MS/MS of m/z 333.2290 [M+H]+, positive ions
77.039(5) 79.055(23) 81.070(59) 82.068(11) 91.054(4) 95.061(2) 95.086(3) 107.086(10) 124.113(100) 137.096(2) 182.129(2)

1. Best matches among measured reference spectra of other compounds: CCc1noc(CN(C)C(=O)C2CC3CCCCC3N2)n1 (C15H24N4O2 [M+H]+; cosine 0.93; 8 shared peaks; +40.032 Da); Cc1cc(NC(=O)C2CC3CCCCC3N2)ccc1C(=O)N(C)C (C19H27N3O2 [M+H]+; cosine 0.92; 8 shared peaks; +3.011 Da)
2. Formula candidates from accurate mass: C18H28N4O2 (+1.5 ppm), C13H29ClN8 (+4.1 ppm), C13H28F4N4O (+5.4 ppm), C17H32O6 (+5.5 ppm); 15 CHNOPSFCl formulas within 10 ppm
3. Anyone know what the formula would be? C18H28N4O2
4. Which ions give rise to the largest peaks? 124.113 C8H14N+, 81.070 C6H9+, 79.055 C6H7+
5. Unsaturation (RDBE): 7
6. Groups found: amide, secondary amine, morpholine, pyrrolidine, pyrazole
7. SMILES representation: Cn1cc(C2(C)CN(C(=O)C3CC4CCCCC4N3)CCO2)cn1
8. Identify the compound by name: 2-[2-methyl-2-(1-methyl-1H-pyrazol-4-yl)morpholine-4-carbonyl]-octahydro-1H-indole
9. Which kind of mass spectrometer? Bruker timsTOF Pro 2
10. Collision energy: 60 eV
11. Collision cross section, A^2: 178.1
